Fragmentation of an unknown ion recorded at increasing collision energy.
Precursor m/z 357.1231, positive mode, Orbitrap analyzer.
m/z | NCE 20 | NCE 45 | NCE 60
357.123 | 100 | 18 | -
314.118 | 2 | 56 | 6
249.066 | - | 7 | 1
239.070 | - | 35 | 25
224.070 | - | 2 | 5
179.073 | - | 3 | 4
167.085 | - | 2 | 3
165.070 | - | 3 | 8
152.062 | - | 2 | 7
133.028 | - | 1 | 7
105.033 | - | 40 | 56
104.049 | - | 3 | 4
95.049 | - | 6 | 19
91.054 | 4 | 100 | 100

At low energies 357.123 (C22H17N2O3+) dominates the spectrum; 91.054 (C7H7+) does so at high energies.
Adduct: [M+H]+
Fragments: 105.033 C7H5O+, 95.049 C6H7O+, 91.054 C7H7+
Formula: C22H16N2O3
Smiles: O=C(OCc1ccccc1)c1cccc(-c2nnc(-c3ccccc3)o2)c1
